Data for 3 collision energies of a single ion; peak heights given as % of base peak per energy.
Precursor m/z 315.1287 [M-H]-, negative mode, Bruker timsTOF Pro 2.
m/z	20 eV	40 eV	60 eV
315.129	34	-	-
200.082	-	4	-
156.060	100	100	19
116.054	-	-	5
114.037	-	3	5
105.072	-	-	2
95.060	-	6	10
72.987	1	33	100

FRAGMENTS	156.060 C6H10N3S-
FORMULA	C16H20N4OS
SMILES	CC(C)Cc1nnc(NC(=O)NC2Cc3ccccc3C2)s1
